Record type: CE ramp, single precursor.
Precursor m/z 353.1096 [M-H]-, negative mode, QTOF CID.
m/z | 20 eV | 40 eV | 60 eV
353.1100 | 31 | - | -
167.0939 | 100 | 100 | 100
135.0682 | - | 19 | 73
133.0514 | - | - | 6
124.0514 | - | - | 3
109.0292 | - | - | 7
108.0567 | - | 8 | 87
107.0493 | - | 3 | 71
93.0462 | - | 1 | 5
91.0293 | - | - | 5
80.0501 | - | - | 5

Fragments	167.0939 C7H11N4O-, 135.0682 C6H7N4-, 108.0567 C5H6N3-
Formula	C15H19FN4O3S
Smiles	COC1CN(S(=O)(=O)Cc2ccc(C)cc2F)CC1c1c[nH]nn1
